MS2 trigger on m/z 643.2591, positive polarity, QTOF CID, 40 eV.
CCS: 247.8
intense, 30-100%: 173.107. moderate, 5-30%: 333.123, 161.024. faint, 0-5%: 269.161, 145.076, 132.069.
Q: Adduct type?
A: [2M+Na]+
Q: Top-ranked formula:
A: C15H22N2O3S
Q: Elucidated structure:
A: COC(C)CS(=O)(=O)N1CCN(C2CC2)c2ccccc21
